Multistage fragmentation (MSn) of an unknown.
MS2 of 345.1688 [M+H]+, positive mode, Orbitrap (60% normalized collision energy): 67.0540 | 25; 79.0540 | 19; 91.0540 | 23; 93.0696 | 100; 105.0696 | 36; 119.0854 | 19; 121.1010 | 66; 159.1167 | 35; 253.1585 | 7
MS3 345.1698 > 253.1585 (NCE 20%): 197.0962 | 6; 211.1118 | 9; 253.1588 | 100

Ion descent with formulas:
C20H25O5+ -(C2H4O4)-> C18H21O+
{"formula": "C20H24O5", "np_class": "Terpenoids > Diterpenoids > Halimane diterpenoids", "smiles": "CC1CCC2(C)C3(C)CCC2(OC3=O)C12CC(c1ccoc1)OC2=O", "name": "Isochiliolide lactone"}
